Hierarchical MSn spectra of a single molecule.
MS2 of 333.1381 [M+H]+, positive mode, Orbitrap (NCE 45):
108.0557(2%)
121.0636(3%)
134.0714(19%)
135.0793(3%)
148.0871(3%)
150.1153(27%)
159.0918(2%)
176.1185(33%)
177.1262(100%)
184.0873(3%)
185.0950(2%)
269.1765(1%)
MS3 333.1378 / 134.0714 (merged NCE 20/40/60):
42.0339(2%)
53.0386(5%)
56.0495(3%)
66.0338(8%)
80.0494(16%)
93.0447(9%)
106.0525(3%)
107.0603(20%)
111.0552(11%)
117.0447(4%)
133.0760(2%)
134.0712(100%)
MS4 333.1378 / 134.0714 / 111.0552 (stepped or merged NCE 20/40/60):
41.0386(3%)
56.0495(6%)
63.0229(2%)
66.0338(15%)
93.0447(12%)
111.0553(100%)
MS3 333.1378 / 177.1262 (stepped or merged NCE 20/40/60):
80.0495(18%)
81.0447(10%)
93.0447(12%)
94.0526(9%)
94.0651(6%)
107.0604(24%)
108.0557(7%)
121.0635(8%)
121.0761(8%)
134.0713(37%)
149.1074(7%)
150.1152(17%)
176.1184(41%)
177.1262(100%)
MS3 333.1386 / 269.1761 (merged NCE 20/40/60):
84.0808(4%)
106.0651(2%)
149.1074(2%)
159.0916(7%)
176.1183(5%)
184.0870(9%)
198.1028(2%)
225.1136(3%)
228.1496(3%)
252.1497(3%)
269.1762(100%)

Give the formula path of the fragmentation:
C16H21N4O2S+, minus C9H13NO2S gives C7H8N3+
C16H21N4O2S+, minus C6H6NO2S gives C10H15N3+
1. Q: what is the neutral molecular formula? C16H20N4O2S
2. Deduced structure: Cc1ccc(S(=O)(=O)Nc2ccc(N3CCCCC3)nc2)cn1
